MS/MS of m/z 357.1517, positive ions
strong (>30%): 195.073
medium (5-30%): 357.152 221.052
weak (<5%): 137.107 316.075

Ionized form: [M+H]+
Neutral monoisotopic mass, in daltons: 356.1449
Candidate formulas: C19H26F2S2 (+0.1 ppm), C9H16F4N10O (-0.1 ppm), C11H22F2N6O3S (+0.6 ppm), C19H18F2N4O (-1.2 ppm), C10H21FN6O7 (-3.2 ppm); 36 CHNOPSFCl formulas within 5 ppm
Candidate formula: C19H18F2N4O
Major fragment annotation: 221.052 C11H7F2N2O+, 195.073 C10H9F2N2+
Functional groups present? aniline nitrogen, urea, benzene ring, pyridine, aryl fluoride
2D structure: Cc1cc(NC(=O)Nc2ccc(N(C)C)cc2)c2cc(F)cc(F)c2n1
Instrument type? Orbitrap ID-X
CE: NCE 20%
